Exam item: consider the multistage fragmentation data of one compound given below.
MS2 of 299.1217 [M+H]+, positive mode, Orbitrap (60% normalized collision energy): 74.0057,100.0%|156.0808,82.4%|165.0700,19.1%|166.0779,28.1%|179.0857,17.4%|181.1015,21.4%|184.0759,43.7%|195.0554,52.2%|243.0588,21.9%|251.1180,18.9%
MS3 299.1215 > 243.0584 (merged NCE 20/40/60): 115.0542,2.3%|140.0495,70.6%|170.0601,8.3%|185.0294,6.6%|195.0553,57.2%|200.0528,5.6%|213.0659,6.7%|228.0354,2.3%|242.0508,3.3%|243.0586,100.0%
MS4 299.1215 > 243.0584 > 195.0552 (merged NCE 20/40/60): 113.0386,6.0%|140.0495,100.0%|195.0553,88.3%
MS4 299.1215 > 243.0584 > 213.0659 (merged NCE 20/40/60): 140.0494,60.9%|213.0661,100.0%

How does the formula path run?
C17H19N2OS+ -(C4H8)-> C13H11N2OS+ -(CH4S)-> C12H7N2O+
Q: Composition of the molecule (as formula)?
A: C17H18N2OS
Q: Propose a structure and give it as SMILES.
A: CSc1nc(=O)c2c([nH]1)-c1ccccc1CC21CCCC1
